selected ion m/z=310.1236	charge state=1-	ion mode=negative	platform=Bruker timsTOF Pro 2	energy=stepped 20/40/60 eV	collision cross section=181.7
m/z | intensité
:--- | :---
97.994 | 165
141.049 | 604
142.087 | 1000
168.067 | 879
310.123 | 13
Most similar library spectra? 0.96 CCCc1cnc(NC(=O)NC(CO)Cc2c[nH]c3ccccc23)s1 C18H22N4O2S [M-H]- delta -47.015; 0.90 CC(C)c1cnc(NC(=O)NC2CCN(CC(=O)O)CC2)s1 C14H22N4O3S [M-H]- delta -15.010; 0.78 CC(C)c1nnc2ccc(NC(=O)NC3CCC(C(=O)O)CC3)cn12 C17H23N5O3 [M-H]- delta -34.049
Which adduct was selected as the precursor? [M-H]-
What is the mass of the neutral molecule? 311.1304
Best-fit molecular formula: C14H21N3O3S
Propose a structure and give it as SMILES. CC(C)c1cnc(NC(=O)NC2CCC(C(=O)O)CC2)s1
Assigned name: 4-({[5-(propan-2-yl)-1,3-thiazol-2-yl]carbamoyl}amino)cyclohexane-1-carboxylic acid
